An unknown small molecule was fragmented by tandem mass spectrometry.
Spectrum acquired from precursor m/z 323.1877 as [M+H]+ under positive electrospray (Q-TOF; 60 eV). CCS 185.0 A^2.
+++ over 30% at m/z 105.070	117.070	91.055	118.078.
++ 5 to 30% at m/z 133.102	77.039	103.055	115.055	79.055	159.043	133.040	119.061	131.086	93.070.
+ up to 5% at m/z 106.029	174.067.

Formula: C19H22N4O
Name: 4-(1-methyl-1H-pyrazol-4-yl)-N-{[4-(propan-2-yl)phenyl]methyl}-1H-pyrrole-3-carboxamide
Smiles: CC(C)c1ccc(CNC(=O)c2c[nH]cc2-c2cnn(C)c2)cc1
